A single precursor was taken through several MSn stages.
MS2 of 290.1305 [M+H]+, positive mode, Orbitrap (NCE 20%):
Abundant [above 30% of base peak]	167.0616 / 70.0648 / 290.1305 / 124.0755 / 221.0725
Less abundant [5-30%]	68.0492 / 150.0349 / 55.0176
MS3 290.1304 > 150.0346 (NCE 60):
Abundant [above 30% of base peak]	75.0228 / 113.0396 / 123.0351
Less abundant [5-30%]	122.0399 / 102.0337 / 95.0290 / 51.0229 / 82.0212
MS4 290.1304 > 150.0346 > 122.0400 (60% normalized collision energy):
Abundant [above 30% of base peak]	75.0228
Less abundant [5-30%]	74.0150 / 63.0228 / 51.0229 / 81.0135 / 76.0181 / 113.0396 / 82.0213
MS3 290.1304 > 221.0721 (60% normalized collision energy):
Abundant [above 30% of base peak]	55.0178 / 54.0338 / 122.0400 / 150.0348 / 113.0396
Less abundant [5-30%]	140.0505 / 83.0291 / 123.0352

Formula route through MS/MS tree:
C15H17FN3O2+ -(C4H7N)-> C11H10FN2O2+
{"formula": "C15H16FN3O2", "smiles": "Fc1ccc(OCc2noc(C3CC34CCNC4)n2)cc1", "name": "1-{3-[(4-fluorophenoxy)methyl]-1,2,4-oxadiazol-5-yl}-5-azaspiro[2.4]heptane"}
